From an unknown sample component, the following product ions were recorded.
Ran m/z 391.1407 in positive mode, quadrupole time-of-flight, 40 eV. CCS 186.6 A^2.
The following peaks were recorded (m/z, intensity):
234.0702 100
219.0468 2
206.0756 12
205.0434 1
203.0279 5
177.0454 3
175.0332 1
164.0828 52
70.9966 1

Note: [M+H]+ assumed; M = 391.1407 - 1.0073 = 390.1334 Da.
Elemental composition C19H20F2N4OS (+2.1 ppm, RDBE 11), picked from 143 formulas within 10 ppm.
My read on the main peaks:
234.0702 C11H12N3OS+, loss of C8H9F2N
203.0279 C10H7N2OS+, loss of C9H14F2N2
Explained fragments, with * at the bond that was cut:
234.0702 *Cc1csc(-c2c(C)c(C)nn(C)c2=O)n1
The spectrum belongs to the C19H20F2N4OS compound Cc1nn(C)c(=O)c(-c2nc(CN(C)Cc3c(F)cccc3F)cs2)c1C.
